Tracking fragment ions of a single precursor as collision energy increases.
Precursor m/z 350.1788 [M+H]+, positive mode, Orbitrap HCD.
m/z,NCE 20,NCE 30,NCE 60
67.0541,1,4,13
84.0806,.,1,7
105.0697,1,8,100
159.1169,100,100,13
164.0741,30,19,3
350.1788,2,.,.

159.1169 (C12H15+) dominates at low energy and 105.0697 (C8H9+) at high energy.
FORMULA	C19H27NO3S
SMILES	Cc1cccc(C2(C(=O)N3CCCC(S(C)(=O)=O)C3)CCCC2)c1
